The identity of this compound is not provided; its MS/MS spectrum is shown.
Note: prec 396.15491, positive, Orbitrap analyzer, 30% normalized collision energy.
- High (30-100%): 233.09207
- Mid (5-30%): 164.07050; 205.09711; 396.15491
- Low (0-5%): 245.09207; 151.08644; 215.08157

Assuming [M+H]+, subtracting the adduct gives 396.15491 - 1.0073 = 395.1476 Da for the neutral.
There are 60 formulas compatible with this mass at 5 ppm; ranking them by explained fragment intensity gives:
C11H19F2N9O5 -0.2 ppm, 100%
C16H22ClN7O3 +0.9 ppm, 100%
C21H21N3O5 -1.2 ppm, 100%
Coverage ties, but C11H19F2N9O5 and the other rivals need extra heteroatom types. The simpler C21H21N3O5 is right (-1.2 ppm; RDBE 13).
Proposed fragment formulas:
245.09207 C13H13N2O3+, loss of C8H9NO2
233.09207 C12H13N2O3+, loss of C9H9NO2
205.09711 C11H13N2O2+, loss of C10H9NO3
164.07050 C9H10NO2+, loss of C12H12N2O3
151.08644 C8H11N2O+, loss of C13H11NO4
Fragment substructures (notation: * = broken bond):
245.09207 *CC(CC(*)=O)C(=O)Nc1cnc2c(c1)COCC2
233.09207 *C(=O)CC(*)C(=O)Nc1cnc2c(c1)COCC2
164.07050 *CN(*)c1ccc2c(c1)OCCO2
151.08644 *Nc1cnc2c(c1)COCC2
Answer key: 1-(2,3-dihydro-1,4-benzodioxin-6-yl)-5-oxo-N-{5H,7H,8H-pyrano[4,3-b]pyridin-3-yl}pyrrolidine-3-carboxamide (C21H21N3O5); SMILES O=C(Nc1cnc2c(c1)COCC2)C1CC(=O)N(c2ccc3c(c2)OCCO3)C1
